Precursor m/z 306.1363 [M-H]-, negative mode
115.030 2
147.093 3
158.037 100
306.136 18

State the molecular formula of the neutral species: C17H17N5O. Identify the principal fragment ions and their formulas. 158.037 C8H4N3O-, 147.093 C9H11N2-. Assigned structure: O=C(Nc1cccc2[nH]cnc12)c1ccc(N2CCCC2)nc1. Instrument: Bruker timsTOF Pro 2. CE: 40 eV. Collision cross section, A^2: 180.4.
